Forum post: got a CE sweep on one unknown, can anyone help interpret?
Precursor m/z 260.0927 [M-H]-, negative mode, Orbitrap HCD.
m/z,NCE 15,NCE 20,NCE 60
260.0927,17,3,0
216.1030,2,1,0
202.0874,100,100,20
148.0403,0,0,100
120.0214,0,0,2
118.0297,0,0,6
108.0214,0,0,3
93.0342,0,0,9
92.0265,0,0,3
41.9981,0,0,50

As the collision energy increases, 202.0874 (C12H12NO2-) gives way to 148.0403 (C8H6NO2-) as the dominant ion.
Formula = C14H15NO4
Smiles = O=C(O)COc1ccc(C(=O)N2CC=CCC2)cc1
